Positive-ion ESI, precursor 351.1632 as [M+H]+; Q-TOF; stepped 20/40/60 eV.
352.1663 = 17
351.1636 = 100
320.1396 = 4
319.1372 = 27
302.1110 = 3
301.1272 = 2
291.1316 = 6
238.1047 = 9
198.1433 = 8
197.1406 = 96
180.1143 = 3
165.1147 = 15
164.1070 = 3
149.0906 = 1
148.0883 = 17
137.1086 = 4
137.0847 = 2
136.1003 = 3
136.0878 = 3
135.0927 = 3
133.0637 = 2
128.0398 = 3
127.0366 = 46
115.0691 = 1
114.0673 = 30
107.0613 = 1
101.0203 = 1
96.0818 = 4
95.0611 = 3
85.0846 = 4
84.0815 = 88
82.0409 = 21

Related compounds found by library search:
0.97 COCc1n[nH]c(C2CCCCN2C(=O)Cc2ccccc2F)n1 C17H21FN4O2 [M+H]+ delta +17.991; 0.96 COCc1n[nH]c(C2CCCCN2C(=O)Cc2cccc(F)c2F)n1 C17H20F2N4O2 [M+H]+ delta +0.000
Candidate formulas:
C12H18N10O3 (-1.2 ppm), C17H20F2N4O2 (+1.4 ppm), C12H21ClF2N8 (+3.8 ppm), C10H17F3N10O (+5.8 ppm), C16H22N4O5 (-8.8 ppm); 61 CHNOPSFCl formulas within 10 ppm
Top-ranked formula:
C17H20F2N4O2
Ion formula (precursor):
C17H21F2N4O2+
Which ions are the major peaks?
319.1372 C16H17F2N4O+, 238.1047 C13H14F2NO+, 127.0366 C7H5F2+, 114.0673 C4H8N3O+, 84.0815 C5H10N+
Groups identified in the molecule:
amide, methoxy, benzene ring, piperidine, aryl fluoride
Structure, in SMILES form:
COCc1n[nH]c(C2CCCCN2C(=O)Cc2ccc(F)cc2F)n1
